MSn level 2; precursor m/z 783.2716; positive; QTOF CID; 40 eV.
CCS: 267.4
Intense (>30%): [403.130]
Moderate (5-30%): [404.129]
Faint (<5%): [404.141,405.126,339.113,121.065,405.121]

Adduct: [2M+Na]+
Neutral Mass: 380.1406
Formula: C18H24N2O5S
Fragments: 403.130 C18H24N2NaO5S+
Smiles: C(=O)(NCc1ccc(OCCC)cc1C)c1cc(S(=O)(=O)NC)oc1C
